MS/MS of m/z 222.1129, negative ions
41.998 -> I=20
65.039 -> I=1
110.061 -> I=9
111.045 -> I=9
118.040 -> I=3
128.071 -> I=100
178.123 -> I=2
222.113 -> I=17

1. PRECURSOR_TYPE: [M-H]-
2. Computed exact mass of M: 223.1208
3. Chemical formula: C12H17NO3
4. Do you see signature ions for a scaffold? 41.998 = cyanate
5. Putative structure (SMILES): O=C(O)C1CCC(NC(=O)C2CC=CC2)C1
6. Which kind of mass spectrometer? Orbitrap ID-X
7. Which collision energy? 45% (normalized)
